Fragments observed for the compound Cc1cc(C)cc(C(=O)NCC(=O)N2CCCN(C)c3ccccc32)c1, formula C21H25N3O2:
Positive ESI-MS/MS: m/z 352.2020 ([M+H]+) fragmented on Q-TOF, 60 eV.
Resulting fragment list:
• 77.0395,19 = C6H5+
• 79.0552,20 = C6H7+
• 103.0548,18 = C8H7+
• 105.0704,100 = C8H9+
• 119.0609,28 = C7H7N2+
• 120.0685,14 = C7H8N2+
• 130.0656,5 = C9H8N+
• 133.0654,66 = C9H9O+
• 135.0923,19 = C8H11N2+
• 147.0925,2 = C9H11N2+
• 148.1001,34 = C9H12N2+
• 163.1238,5 = C10H15N2+
Ion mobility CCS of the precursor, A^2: 188.8
